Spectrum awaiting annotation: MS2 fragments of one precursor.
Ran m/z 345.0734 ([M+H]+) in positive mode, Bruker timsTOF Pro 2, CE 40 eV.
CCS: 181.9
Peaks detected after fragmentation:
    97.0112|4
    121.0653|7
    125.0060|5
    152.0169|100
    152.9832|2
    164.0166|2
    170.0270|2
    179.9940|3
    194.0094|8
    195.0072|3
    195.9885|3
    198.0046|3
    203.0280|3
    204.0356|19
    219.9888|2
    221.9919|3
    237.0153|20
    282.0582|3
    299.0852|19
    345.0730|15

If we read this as [M+H]+, the neutral should be 345.0734 - 1.0073 = 344.0661 Da.
The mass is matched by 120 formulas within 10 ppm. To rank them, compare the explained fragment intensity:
C17H16N2O2S2 +2.3 ppm, 100%
C13H12F3N4O2P +3.3 ppm, 100%
C11H15F3N2O5S +2.2 ppm, 99%
C14H17FN2O3S2 -1.0 ppm, 98%
Fragment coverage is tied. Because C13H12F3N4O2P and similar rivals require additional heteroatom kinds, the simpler C17H16N2O2S2 is chosen (+2.3 ppm; RDBE 11).
Product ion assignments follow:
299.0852 C16H15N2O2S+, loss of CH2S
237.0153 C10H9N2OS2+, loss of C7H8O
204.0356 C10H8N2OS+, loss of C7H9OS
203.0280 C10H7N2OS+, loss of C7H10OS
121.0653 C8H9O+, loss of C9H8N2OS2
Rough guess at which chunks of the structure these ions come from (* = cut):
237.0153 *Cc1nc2sc3c(c2c(=O)[nH]1)CCSC3
121.0653 *Cc1cccc(OC)c1
Verdict: COc1cccc(Cc2nc3sc4c(c3c(=O)[nH]2)CCSC4)c1 (formula C17H16N2O2S2).
Other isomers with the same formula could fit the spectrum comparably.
